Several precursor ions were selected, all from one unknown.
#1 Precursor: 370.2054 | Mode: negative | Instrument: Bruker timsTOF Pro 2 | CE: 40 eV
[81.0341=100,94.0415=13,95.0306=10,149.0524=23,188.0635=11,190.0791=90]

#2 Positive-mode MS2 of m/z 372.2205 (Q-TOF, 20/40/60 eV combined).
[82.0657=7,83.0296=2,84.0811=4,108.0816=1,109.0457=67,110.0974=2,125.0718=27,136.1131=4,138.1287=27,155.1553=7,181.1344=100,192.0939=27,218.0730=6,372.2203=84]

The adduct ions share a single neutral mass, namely 371.2127 from 370.2054 as [M-H]-; 371.2132 from 372.2205 as [M+H]+.
Q: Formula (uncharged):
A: C20H26FN5O
Q: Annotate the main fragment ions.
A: from the [M-H]- precursor, 190.0791 C10H9FN3-, 188.0635 C10H7FN3-, 95.0306 C6H4F-, 94.0415 C4H4N3-, 81.0341 C5H5O-
Q: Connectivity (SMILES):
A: C=C(C)CN1CCC(NC(=O)Nc2ccnn2Cc2ccc(F)cc2)CC1
